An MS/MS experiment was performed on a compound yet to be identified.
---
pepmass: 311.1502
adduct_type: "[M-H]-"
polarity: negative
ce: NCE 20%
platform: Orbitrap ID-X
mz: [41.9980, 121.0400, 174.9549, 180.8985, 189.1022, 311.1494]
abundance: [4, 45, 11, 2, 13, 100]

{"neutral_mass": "312.1586", "precursor_ion": "C17H19N4O2-", "fragments": "189.1022 C11H13N2O-; 121.0400 C6H5N2O-; 41.9980 CNO-", "diagnostic_ions": "41.9980 = cyanate", "formula": "C17H20N4O2", "rdbe": "10", "groups": "amide; phenol; aniline nitrogen; benzene ring; pyridine", "smiles": "CCN(CC)c1ccc(C=NNC(=O)c2ccncc2)c(O)c1", "name": "5-(diethylammonio)-2-{(E)-[2-(pyridin-4-ylcarbonyl)hydrazinylidene]methyl}phenolate"}
